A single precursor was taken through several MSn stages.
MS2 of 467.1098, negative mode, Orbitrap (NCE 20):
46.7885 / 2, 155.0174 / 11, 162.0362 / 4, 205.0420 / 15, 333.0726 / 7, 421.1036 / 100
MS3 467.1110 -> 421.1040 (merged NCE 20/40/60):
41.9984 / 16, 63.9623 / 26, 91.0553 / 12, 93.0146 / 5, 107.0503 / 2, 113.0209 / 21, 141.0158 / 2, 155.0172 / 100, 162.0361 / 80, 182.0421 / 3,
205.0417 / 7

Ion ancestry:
C21H21F2N2O6S- -(CH2O2)-> C20H19F2N2O4S-
- What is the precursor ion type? [M+HCOO]-
- Best-fit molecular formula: C20H20F2N2O4S
- Molecular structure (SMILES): Cc1ccc(S(=O)(=O)CCCN2C(=O)NC(C)(c3ccc(F)cc3F)C2=O)cc1
